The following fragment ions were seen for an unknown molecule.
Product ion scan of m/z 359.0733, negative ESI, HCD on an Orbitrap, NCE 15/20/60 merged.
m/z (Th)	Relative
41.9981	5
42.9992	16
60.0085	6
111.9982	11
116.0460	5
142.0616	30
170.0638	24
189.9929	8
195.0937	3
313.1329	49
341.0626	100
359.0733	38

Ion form [M-H]-; neutral M computed as 359.0733 + 1.0073 = 360.0806.
The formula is C14H19BCl2N2O4 (-2.5 ppm, RDBE 6).
Fragments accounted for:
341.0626 C14H16BCl2N2O3-, loss of water (H2O)
42.9992 BO2-, loss of C14H18Cl2N2O2
41.9981 CNO-, loss of C13H18BCl2NO3; cyanate
Which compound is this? Ixazomib, C14H19BCl2N2O4, SMILES CC(C)CC(NC(=O)CNC(=O)c1cc(Cl)ccc1Cl)B(O)O.
